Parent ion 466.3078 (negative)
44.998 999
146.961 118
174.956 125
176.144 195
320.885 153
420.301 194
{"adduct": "[M+HCOO]-", "formula": "C27H39N3O", "fragments": "420.301 C27H38N3O-; 176.144 C12H18N-", "class": "N-phenylureas", "smiles": "CC(C)c1cccc(C(C)C)c1NC(=O)NCC1(c2ccc(N(C)C)cc2)CCCC1", "name": "Nevanimibe", "instrument": "Orbitrap ID-X", "collision_energy": "stepped or merged NCE 15/20/60"}
